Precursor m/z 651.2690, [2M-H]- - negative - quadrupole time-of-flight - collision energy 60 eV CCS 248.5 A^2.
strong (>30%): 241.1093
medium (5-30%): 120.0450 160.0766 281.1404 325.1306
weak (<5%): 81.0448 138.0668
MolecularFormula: C17H18N4O3
Key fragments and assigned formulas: 325.1306 C17H17N4O3-, 281.1404 C16H17N4O-, 241.1093 C13H13N4O-, 120.0450 C7H6NO-
Structure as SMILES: O=C(O)c1cccc(C(=O)NCc2nnc(C3CC3)n2C2CC2)c1
Common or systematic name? 3-{[(4,5-dicyclopropyl-4H-1,2,4-triazol-3-yl)methyl]carbamoyl}benzoic acid
